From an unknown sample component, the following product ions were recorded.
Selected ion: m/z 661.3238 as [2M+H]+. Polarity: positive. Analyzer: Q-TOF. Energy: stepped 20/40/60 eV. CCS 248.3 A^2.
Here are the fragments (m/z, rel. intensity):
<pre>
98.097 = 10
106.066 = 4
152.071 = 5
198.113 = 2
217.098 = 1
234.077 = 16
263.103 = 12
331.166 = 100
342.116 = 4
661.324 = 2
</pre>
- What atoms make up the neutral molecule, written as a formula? C18H22N2O4
- Deduced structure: O=C(O)CN(C(=O)C1CC(=O)N(C2CCCC2)C1)c1ccccc1
- Compound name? 2-[1-(1-cyclopentyl-5-oxopyrrolidin-3-yl)-N-phenylformamido]acetic acid
